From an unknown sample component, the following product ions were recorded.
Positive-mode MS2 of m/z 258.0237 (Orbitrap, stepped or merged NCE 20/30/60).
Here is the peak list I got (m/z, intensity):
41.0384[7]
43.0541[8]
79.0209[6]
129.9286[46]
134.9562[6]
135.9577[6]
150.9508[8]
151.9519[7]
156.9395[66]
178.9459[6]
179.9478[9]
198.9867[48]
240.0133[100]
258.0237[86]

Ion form [M+H]+; neutral M computed as 258.0237 - 1.0073 = 257.0164.
Elemental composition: C9H12BrN3O, +0.2 ppm, RDBE 5.
Product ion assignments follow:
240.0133 C9H11BrN3+, loss of water (H2O)
198.9867 C7H8BrN2+, loss of C2H5NO
156.9395 C4H2BrN2+, loss of C5H11NO
43.0541 C3H7+, loss of C6H6BrN3O
41.0384 C3H5+, loss of C6H8BrN3O
Observed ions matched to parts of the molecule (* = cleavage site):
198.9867 *c1nc(C(C)C)ncc1Br
156.9395 *c1ncc(Br)c(*)n1
Verdict: 5-bromo-N-methyl-2-propan-2-ylpyrimidine-4-carboxamide, formula C9H12BrN3O, SMILES CNC(=O)c1nc(C(C)C)ncc1Br.
